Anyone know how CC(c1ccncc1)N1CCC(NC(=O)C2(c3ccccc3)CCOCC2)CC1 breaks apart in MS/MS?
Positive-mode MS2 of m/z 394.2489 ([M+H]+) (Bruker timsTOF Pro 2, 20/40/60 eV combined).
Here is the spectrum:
- BIG PEAKS (over 30%): 394.2507 [C24H32N3O2+]
- MID-SIZE PEAKS (5 to 30%): 161.0966 [C11H13O+], 106.0659 [C7H8N+], 91.0549 [C7H7+], 131.0861 [C10H11+], 143.0861 [C11H11+], 105.0705 [C8H9+], 117.0705 [C9H9+], 189.1391 [C12H17N2+]
- SMALL PEAKS (up to 5%): 103.0548 [C8H7+], 80.0504 [C5H6N+], 315.2077 [C19H27N2O2+]
